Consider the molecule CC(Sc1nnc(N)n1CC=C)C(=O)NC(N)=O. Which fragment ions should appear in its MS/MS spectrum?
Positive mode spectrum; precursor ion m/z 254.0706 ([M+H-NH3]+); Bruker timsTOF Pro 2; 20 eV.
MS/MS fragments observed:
# large, > 30 %
183.071 254.071
# medium, 5–30 %
141.023 156.047 185.066 211.065
# small, ≤ 5 %
142.031 155.040
CCS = 150.7
